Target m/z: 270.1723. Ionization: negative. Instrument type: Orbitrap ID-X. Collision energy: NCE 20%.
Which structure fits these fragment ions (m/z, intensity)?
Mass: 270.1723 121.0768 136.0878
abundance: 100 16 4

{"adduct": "[M-H]-", "formula": "C15H21N5", "precursor_ion": "C15H20N5-", "fragments": "136.0878 C7H10N3-, 121.0768 C7H9N2-", "smiles": "c1(N2CCC(c3ncc[nH]3)CC2)cc(CC)nc(C)n1"}
